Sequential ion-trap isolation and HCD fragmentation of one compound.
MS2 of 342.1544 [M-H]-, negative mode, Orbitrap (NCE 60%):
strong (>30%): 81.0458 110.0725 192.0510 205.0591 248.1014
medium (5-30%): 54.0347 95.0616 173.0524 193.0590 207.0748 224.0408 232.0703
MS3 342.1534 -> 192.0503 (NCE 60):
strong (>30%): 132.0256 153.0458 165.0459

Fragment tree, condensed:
C18H18F2N5- -(C8H12N3)-> C10H6F2N2-
Question: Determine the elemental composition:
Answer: C18H19F2N5
Question: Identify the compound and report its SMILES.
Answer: C1Cc2nc(-c3ccc(F)cc3F)cn2CC1NCc1[nH]ncc1C
